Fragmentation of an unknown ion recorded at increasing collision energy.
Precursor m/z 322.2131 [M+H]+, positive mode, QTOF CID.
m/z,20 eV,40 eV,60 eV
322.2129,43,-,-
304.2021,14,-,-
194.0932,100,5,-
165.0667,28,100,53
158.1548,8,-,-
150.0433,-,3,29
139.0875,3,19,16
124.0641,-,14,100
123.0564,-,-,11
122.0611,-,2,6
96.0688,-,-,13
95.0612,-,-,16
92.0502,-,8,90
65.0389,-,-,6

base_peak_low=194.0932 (C9H12N3O2+); base_peak_high=124.0641 (C6H8N2O+)
Fragments: 304.2021 C17H26N3O2+; 194.0932 C9H12N3O2+; 165.0667 C8H9N2O2+; 150.0433 C7H6N2O2+; 139.0875 C7H11N2O+; 124.0641 C6H8N2O+; 123.0564 C6H7N2O+; 96.0688 C5H8N2+
Formula: C17H27N3O3
Smiles: COc1ccc(C)nc1NC(=O)NCC1CC(C)(C)OC1(C)C
